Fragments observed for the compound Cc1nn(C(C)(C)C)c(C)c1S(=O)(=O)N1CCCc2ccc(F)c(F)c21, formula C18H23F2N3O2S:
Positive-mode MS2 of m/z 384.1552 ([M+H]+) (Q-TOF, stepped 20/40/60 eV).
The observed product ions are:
**above 30% of base peak** 168.062, 169.070, 328.093
**5-30%** 96.068, 159.023, 330.091, 384.156
**below 5%** 95.061, 148.056, 154.047, 161.033
Ion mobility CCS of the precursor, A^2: 181.6
